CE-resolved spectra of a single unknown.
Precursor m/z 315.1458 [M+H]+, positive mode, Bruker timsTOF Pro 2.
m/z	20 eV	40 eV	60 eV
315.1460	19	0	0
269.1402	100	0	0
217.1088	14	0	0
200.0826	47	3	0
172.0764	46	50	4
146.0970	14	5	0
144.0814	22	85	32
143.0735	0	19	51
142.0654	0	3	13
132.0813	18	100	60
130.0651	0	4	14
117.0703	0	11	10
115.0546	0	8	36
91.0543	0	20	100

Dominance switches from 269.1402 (C15H17N4O+) to 91.0543 (C7H7+) across the collision energy range.
{"fragments": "269.1402 C15H17N4O+; 217.1088 C11H13N4O+; 200.0826 C11H10N3O+; 91.0543 C7H7+", "formula": "C16H18N4O3", "smiles": "Cc1ccc(-n2nnc(C(=O)NC(C(=O)O)C3CC3)c2C)cc1"}
